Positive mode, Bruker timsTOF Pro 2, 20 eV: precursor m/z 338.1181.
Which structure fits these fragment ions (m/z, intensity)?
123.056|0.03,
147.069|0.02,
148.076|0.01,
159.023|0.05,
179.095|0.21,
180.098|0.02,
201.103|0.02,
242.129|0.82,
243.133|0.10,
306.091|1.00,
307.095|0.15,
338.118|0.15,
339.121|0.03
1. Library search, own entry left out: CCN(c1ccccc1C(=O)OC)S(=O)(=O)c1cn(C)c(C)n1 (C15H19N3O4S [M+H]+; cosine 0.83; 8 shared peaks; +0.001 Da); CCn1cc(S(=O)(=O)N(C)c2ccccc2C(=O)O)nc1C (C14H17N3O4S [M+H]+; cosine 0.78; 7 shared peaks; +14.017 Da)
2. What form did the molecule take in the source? [M+H]+
3. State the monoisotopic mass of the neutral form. 337.1096
4. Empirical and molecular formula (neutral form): C15H19N3O4S
5. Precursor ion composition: C15H20N3O4S+
6. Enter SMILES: CCc1cccc(C(=O)OC)c1NS(=O)(=O)c1cn(C)c(C)n1
7. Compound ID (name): methyl 2-(1,2-dimethyl-1H-imidazole-4-sulfonamido)-3-ethylbenzoate
